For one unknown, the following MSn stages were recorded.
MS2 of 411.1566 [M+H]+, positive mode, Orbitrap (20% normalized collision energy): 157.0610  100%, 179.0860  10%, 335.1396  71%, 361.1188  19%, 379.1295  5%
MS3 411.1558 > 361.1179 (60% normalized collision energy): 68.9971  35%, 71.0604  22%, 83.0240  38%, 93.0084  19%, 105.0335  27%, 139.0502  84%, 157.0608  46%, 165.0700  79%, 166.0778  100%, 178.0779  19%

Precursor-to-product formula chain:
C22H23N2O6+ -(CH6O2)-> C21H17N2O4+
What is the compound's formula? C22H22N2O6. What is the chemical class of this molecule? Diphenylmethanes. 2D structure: COc1cc(OC)nc(OC(C(=O)O)C(OC)(c2ccccc2)c2ccccc2)n1. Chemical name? Darusentan.
